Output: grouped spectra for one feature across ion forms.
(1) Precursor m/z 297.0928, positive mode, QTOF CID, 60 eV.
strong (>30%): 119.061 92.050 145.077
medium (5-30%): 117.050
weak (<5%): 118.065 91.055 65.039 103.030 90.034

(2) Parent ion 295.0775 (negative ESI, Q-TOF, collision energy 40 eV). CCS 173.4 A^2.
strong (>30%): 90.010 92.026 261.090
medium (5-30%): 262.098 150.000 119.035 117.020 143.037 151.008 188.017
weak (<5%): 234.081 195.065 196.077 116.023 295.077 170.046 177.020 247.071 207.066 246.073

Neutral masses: 296.0855 from 297.0928 as [M+H]+, 296.0848 from 295.0775 as [M-H]-.
{"formula": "C14H12N6S", "fragments": "from the [M-H]- precursor, 150.000 C5H2N4S-; 119.035 C5H3N4-; 117.020 C5HN4-; 92.026 C4H2N3-; 90.010 C4N3-", "smiles": "Cc1ccc2nc(CSc3ncc(C#N)c(N)n3)cn2c1"}
